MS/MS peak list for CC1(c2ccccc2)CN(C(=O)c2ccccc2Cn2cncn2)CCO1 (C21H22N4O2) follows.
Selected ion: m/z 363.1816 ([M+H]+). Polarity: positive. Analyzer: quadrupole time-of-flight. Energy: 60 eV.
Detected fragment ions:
Tall, 30-100%: [91.055 132.045 159.056]
Medium, 5-30%: [77.040 104.050 119.050 160.077 186.067]
